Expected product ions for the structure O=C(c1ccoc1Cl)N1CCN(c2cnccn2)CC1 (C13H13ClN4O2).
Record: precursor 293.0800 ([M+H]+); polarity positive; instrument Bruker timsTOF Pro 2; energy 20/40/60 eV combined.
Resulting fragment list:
72.9850; 7 | 81.0458; 3 | 86.9642; 12 | 100.9795; 3 | 128.9744; 100 | 293.0804; 36
